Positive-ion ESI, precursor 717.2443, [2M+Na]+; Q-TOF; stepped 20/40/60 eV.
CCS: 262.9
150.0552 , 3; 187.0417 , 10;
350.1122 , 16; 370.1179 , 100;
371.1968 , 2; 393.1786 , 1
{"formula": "C17H18FN3O4", "groups": "methoxy; benzene ring; indole; aryl fluoride", "smiles": "COC1(c2nnc(COc3ccc4[nH]c(C)cc4c3F)o2)CCOC1", "name": "4-fluoro-5-{[5-(3-methoxyoxolan-3-yl)-1,3,4-oxadiazol-2-yl]methoxy}-2-methyl-1H-indole"}
